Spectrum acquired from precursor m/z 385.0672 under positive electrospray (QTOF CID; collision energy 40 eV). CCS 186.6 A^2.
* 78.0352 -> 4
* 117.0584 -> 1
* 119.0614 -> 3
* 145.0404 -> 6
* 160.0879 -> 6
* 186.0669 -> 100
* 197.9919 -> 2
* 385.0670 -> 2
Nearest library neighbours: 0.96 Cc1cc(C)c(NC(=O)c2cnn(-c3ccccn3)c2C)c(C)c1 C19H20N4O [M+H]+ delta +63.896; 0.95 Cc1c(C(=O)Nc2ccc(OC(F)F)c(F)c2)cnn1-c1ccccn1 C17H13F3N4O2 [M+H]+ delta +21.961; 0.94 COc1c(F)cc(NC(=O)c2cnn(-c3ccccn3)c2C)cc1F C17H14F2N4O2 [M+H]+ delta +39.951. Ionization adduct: [M+H]+. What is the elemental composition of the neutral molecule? C18H17BrN4O. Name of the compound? N-(4-bromo-2,6-dimethylphenyl)-5-methyl-1-(pyridin-2-yl)-1H-pyrazole-4-carboxamide. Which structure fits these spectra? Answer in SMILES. Cc1cc(Br)cc(C)c1NC(=O)c1cnn(-c2ccccn2)c1C.
